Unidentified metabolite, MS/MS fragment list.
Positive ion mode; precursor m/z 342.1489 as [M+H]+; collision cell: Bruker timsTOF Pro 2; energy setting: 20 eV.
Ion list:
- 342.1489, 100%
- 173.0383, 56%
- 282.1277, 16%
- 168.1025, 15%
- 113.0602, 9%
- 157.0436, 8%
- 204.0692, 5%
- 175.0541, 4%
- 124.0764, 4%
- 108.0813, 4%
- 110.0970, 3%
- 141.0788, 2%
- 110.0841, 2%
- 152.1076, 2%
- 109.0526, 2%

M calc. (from [M+H]+): 342.1489 - 1.0073 = 341.1416 Da
Of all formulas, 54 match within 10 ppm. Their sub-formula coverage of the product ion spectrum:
C12H24FN3O5S -1.3 ppm, 100%
C15H23N3O4S +2.0 ppm, 100%
C10H24ClN7O2S +4.5 ppm, 100%
Tie-break: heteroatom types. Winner C15H23N3O4S (+2.0 ppm, RDBE 6); runner-up C12H24FN3O5S needs more element kinds.
Interpretation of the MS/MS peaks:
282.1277 C13H20N3O2S+, loss of C2H4O2
204.0692 C8H14NO3S+, loss of C7H10N2O
168.1025 C9H14NO2+, loss of C6H10N2O2S
157.0436 C6H9N2OS+, loss of C9H15NO3
124.0764 C7H10NO+, loss of C8H14N2O3S
113.0602 C6H9O2+, loss of C9H15N3O2S
108.0813 C7H10N+, loss of C8H14N2O4S
Cleaved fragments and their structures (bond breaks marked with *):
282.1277 *C1(N(C2CC2)S(=O)(=O)c2c(C)nn(C)c2C)CCC1
204.0692 *C(=O)C1(N(C2CC2)S(*)(=O)=O)CCC1
168.1025 *N(C1CC1)C1(C(=O)OC)CCC1
113.0602 *C1(C(=O)OC)CCC1
Compound: methyl 1-(N-cyclopropyl-1,3,5-trimethyl-1H-pyrazole-4-sulfonamido)cyclobutane-1-carboxylate. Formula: C15H23N3O4S. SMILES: COC(=O)C1(N(C2CC2)S(=O)(=O)c2c(C)nn(C)c2C)CCC1.
